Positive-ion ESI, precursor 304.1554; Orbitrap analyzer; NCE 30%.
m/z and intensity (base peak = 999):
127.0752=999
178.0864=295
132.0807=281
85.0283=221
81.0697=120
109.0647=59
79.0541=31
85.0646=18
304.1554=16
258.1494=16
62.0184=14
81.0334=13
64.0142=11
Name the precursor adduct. [M+H]+. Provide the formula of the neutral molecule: C17H21NO4. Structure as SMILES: O=C(O)C1c2ccccc2CCN1C(=O)CCC1CCCO1.
